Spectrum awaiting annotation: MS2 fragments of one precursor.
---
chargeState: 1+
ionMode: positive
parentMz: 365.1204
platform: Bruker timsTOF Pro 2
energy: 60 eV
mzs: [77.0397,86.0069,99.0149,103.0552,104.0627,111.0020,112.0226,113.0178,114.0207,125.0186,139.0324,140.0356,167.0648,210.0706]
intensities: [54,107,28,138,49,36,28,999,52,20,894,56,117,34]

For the [M+H]+ case the neutral comes to 365.1204 - 1.0073 = 364.1131 Da.
Of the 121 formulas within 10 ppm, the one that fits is C17H21ClN4OS (+1.8 ppm, RDBE 9).
Consistent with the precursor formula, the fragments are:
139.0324 C6H7N2S+, loss of C11H15ClN2O
111.0020 C4H3N2S+, loss of C13H19ClN2O
104.0627 C8H8+, loss of C9H14ClN4OS
103.0552 C8H7+, loss of C9H15ClN4OS
86.0069 C3H4NS+, loss of C14H18ClN3O
77.0397 C6H5+, loss of C11H17ClN4OS; phenyl
Candidate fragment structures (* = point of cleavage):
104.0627 *Cc1ccc(*)c(C)c1
103.0552 *Cc1ccc(*)c(C)c1
86.0069 *c1nccs1
Which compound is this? 3-[(4-chloro-3-methylphenyl)methyl]-1-[1-(1,3-thiazol-2-yl)piperidin-4-yl]urea, C17H21ClN4OS, SMILES Cc1cc(CNC(=O)NC2CCN(c3nccs3)CC2)ccc1Cl.
